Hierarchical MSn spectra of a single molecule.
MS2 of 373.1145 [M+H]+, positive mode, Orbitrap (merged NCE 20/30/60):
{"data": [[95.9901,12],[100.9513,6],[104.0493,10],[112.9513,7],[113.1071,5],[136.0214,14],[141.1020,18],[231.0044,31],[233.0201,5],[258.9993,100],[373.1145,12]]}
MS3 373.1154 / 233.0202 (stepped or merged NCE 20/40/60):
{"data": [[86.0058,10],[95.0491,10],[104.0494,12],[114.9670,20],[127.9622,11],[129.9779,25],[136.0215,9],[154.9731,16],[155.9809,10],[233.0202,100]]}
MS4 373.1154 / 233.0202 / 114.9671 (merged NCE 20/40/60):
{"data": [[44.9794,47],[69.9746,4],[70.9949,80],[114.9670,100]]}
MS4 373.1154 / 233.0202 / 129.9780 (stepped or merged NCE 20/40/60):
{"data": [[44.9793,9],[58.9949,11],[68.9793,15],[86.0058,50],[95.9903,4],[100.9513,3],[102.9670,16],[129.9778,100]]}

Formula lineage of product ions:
C18H21N4OS2+, minus C7H12N2O gives C11H9N2S2+
What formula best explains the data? C18H20N4OS2
Elucidated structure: CNC1CCCN(C(=O)c2cc3sc(Nc4ccccc4)nc3s2)C1
